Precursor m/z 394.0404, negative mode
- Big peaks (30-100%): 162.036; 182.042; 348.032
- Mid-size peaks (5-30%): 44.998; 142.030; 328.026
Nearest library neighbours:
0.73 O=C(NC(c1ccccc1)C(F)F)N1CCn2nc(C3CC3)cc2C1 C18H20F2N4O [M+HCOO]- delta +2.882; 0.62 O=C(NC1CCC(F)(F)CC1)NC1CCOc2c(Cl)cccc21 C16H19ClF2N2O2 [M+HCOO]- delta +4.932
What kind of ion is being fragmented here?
[M+HCOO]-
Proposed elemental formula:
C14H14F3NO2S2
Tentative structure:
O=C(CCC(F)(F)F)NCC(O)c1ccc(-c2ccsc2)s1
Instrument:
Orbitrap ID-X
Energy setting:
NCE 15%
